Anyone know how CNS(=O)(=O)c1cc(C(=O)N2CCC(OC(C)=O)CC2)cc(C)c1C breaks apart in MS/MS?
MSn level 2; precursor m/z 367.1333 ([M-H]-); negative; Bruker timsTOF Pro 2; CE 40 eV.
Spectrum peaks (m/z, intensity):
93.998 198 CH4NO2S-
176.096 87
198.059 39 C9H12NO2S-
241.065 151
282.080 132
307.109 43 C15H19N2O3S-
307.120 71
325.123 999
